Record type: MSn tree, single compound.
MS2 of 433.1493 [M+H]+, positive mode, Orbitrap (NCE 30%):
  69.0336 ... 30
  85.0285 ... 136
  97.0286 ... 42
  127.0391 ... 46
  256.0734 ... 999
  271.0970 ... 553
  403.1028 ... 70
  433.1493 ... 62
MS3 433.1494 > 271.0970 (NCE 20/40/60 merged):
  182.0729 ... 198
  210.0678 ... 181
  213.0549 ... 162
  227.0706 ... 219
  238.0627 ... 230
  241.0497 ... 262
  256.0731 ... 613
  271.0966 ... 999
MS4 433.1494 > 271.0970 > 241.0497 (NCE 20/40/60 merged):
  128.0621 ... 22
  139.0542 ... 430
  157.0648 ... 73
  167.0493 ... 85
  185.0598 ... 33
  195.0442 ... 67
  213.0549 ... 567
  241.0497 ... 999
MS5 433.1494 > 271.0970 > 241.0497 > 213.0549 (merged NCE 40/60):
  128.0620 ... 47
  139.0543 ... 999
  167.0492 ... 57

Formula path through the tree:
C22H25O9+ -(C6H10O5)-> C16H15O4+ -(C2H6)-> C14H9O4+ -(CO)-> C13H9O3+
formula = C22H24O9
class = Benzenoids > Anthracenes
smiles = COc1c(O)ccc2c1C(=O)c1c(O)cc(C)cc1C2C1OC(CO)C(O)C(O)C1O
name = Homonataloin B
main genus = Aloe
